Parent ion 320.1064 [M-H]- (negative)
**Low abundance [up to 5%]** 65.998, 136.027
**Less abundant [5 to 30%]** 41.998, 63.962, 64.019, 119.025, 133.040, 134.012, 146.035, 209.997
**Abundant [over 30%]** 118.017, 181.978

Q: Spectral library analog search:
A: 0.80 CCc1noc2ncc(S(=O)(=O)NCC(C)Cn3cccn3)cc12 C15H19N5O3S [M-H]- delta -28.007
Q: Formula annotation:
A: C15H19N3O3S
Q: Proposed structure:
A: Cc1noc2ncc(S(=O)(=O)NCCC3=CCCCC3)cc12
Q: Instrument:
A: Orbitrap ID-X
Q: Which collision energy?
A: NCE 60
